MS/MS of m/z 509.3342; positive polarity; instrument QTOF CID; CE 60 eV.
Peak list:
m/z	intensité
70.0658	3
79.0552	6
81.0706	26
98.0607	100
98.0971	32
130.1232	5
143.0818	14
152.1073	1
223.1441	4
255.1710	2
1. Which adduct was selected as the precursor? [2M+H]+
2. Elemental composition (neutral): C13H22N2O3
3. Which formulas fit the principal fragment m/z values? 98.0971 C6H12N+; 98.0607 C5H8NO+; 81.0706 C6H9+
4. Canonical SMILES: COCC1(CNC(=O)C2CCCC(=O)N2)CCC1
